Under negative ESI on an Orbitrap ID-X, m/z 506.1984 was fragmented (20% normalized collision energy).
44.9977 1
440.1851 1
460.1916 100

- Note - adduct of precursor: [M+HCOO]-
- Candidate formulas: C28H28FNO4 (-0.1 ppm), C21H36NO6PS (+0.2 ppm), C15H31Cl2F2N9O (+1.1 ppm), C13H29F6N7O2S (-1.2 ppm), C18H34F3N3O3S2 (+1.8 ppm); 84 CHNOPSFCl formulas within 5 ppm
- Formula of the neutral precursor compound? C28H28FNO4
- Which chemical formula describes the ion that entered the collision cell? C29H29FNO6-
- Unsaturation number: 15
- Which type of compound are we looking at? Phenylpropanoids and polyketides > Flavonoids > Hydroxyflavonoids
- Identify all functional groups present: phenol; tertiary amine; benzene ring
- Connectivity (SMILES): CC1=C(c2cccc(O)c2)C(c2ccc(OCCN3CC(CF)C3)cc2)Oc2ccc(O)cc21
